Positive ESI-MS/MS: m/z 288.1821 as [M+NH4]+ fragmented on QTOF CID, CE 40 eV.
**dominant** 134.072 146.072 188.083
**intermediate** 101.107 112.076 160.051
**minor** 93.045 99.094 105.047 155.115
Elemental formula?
C15H18N4O
SMILES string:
Cc1cncnc1N1CCNC(c2ccc(O)cc2)C1
Identify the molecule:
4-[4-(5-methylpyrimidin-4-yl)piperazin-2-yl]phenol
